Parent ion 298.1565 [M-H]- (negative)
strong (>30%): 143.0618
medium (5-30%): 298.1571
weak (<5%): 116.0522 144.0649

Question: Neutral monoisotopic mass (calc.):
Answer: 299.1634
Question: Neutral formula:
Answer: C17H21N3O2
Question: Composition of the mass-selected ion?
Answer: C17H20N3O2-
Question: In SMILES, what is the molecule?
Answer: CC1(CNC(=O)c2c[nH]c(-c3ccccc3)n2)CCOCC1
Question: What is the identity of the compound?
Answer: N-[(4-methyloxan-4-yl)methyl]-2-phenyl-1H-imidazole-4-carboxamide
Question: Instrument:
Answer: Bruker timsTOF Pro 2
Question: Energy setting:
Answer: 40 eV
Question: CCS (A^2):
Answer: 184.1
